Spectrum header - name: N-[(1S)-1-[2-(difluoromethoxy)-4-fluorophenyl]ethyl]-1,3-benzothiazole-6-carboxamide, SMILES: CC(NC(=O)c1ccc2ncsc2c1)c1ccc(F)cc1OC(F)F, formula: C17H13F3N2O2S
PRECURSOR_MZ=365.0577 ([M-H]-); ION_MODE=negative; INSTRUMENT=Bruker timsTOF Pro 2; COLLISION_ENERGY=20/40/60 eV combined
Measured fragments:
abundant [>30%]: 177.013 [C8H5N2OS-] 315.061 [C16H12FN2O2S-]. less abundant [5-30%]: 111.026 [C6H4FO-] 137.041 [C8H6FO-] 365.057 [C17H12F3N2O2S-].
Ion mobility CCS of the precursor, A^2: 189.8
